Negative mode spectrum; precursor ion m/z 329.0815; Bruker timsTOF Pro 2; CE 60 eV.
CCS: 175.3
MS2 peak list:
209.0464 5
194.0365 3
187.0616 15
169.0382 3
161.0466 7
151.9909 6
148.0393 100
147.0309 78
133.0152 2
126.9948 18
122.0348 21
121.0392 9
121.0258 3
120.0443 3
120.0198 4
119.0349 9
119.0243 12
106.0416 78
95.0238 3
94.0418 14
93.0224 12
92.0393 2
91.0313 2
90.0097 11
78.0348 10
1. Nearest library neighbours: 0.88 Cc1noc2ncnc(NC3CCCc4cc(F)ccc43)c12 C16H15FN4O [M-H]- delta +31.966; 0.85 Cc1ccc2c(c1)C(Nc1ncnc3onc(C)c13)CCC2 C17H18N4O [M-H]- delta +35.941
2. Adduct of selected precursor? [M-H]-
3. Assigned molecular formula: C16H15ClN4O2
4. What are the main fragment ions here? 187.0616 C9H7N4O-; 147.0309 C6H3N4O-; 126.9948 C6H4ClO-; 122.0348 C5H4N3O-; 106.0416 C5H4N3-
5. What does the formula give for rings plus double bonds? 11
6. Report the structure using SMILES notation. c12c(C)noc1ncnc2NC1CCCOc2c(Cl)cccc21
